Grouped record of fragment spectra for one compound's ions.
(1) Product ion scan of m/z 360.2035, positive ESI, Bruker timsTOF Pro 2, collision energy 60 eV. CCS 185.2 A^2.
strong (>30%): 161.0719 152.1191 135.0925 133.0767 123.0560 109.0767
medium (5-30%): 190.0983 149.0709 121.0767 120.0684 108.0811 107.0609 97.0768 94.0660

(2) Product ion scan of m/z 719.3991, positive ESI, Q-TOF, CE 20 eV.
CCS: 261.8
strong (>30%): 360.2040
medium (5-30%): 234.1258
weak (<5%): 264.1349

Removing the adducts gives 359.1962 from 360.2035 as [M+H]+, 359.1959 from 719.3991 as [2M+H]+.
{"formula": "C18H25N5O3", "fragments": "from the [M+H]+ precursor, 161.0719 C9H9N2O+, 135.0925 C8H11N2+, 133.0767 C8H9N2+, 123.0560 C6H7N2O+, 109.0767 C6H9N2+", "smiles": "O=C(Nc1c(C)noc1CC)C1CC(=O)N(CC)C1c1cnn(C)c1C"}
